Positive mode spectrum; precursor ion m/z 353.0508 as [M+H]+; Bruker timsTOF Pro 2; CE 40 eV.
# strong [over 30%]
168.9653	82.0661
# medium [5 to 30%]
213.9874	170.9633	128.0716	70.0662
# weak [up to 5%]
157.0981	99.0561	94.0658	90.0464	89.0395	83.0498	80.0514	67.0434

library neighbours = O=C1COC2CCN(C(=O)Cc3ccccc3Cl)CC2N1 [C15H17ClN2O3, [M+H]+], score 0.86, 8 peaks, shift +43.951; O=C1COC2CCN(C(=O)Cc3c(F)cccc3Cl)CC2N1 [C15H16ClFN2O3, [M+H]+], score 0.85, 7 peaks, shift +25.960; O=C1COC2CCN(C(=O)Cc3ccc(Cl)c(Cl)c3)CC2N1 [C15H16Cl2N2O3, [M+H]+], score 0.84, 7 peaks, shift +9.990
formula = C15H17BrN2O3
fragments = 213.9874 C8H9BrNO+; 168.9653 C7H6Br+; 157.0981 C7H13N2O2+; 128.0716 C6H10NO2+; 82.0661 C5H8N+; 70.0662 C4H8N+
smiles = O=C1COC2(CCN(C(=O)Cc3ccccc3Br)CC2)N1
